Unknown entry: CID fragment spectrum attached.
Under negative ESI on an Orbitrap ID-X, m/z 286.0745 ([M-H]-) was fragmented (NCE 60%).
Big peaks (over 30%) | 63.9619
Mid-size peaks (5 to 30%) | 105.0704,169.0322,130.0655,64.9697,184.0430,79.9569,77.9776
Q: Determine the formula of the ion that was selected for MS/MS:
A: C12H16NO5S-
Q: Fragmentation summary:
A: 184.0430 C8H10NO2S-; 169.0322 C8H9O2S-; 105.0704 C8H9-; 64.9697 HO2S-; 63.9619 O2S-
Q: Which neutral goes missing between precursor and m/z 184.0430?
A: C4H6O3
Q: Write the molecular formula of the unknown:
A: C12H17NO5S
Q: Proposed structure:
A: COCC(NS(=O)(=O)c1ccc(C)cc1C)C(=O)O
